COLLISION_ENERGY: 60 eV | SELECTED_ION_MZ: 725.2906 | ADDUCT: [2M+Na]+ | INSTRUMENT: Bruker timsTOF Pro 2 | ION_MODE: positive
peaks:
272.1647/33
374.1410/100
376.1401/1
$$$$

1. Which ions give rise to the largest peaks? 272.1647 C17H22NO2+
2. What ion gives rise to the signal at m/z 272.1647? C17H22NO2+
3. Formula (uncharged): C18H25NO4S
4. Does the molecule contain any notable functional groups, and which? amide; sulfone; benzene ring; piperidine
5. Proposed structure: CC1(C)COc2c(C(=O)N3CCCCC3CS(C)(=O)=O)cccc21
